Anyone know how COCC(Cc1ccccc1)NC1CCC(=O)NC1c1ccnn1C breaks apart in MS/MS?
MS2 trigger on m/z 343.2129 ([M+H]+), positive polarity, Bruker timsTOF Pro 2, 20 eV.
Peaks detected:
91.0547 | 15 / 95.0608 | 5 / 117.0705 | 40 / 150.1031 | 3 / 166.1236 | 3 / 178.0984 | 40 / 190.0985 | 9 / 200.1078 | 9 / 203.1053 | 4 / 232.1342 | 10 / 272.1760 | 7 / 284.1762 | 14 / 294.1603 | 100 / 311.1867 | 11 / 326.1864 | 80 / 343.2137 | 60
